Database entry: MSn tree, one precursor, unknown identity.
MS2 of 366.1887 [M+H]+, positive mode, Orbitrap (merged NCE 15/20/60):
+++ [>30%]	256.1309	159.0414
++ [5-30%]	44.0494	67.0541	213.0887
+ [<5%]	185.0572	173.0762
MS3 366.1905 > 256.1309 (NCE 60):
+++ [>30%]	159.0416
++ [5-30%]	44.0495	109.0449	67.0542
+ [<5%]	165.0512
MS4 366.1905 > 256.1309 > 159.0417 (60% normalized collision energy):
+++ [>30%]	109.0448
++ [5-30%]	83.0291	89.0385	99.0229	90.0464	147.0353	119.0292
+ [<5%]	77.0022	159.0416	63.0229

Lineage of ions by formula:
C18H23F3N5+ -(C4H6N4)-> C14H17F3N+ -(C6H11N)-> C8H6F3+
FORMULA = C18H22F3N5
SMILES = n1(C2CC2)nnnc1C(C)NC1CCCC1c1cccc(C(F)(F)F)c1
NAME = N-[1-(1-cyclopropyl-1H-1,2,3,4-tetrazol-5-yl)ethyl]-2-[3-(trifluoromethyl)phenyl]cyclopentan-1-amine
